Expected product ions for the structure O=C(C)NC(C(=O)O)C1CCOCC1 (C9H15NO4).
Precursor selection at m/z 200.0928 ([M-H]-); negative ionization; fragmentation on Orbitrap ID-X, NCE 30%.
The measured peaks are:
41.998 3.3 <CNO-> | 58.029 36.1 <C2H4NO-> | 156.103 5.9 <C8H14NO2-> | 158.082 100.0 <C7H12NO3-> | 200.093 10.9 <C9H14NO4->
